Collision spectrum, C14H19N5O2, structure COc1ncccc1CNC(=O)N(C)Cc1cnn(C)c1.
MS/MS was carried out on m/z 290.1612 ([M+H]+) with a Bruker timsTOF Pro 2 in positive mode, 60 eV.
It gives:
mass;Relative intensity;label
65.040;8;
78.035;7;C5H4N+
92.050;100;C6H6N+
94.066;17;C6H8N+
95.061;54;C5H7N2+
105.046;2;C6H5N2+
110.061;4;C6H8NO+
122.061;11;C7H8NO+
Ion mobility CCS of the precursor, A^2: 165.9
